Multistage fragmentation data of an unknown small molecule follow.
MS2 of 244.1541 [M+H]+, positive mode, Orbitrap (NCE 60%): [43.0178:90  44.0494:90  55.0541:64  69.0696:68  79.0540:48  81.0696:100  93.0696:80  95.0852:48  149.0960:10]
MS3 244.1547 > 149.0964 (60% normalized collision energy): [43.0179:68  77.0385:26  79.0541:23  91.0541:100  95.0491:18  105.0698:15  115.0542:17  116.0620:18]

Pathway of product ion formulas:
C12H22NO4+ -(C2H9NO3)-> C10H13O+
formula: C12H21NO4
smiles: CC(=O)NC(C)C(=O)CCCCC(C)C(=O)O
